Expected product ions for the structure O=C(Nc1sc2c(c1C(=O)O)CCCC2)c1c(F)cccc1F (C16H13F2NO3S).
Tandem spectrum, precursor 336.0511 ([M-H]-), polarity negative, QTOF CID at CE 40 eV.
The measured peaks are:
STRONG, 30-100%	93.014 113.021
MEDIUM, 5-30%	150.002 178.033 244.024 270.039 272.056
WEAK, 0-5%	73.008 238.068 252.048 271.046
CCS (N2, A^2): 175.1
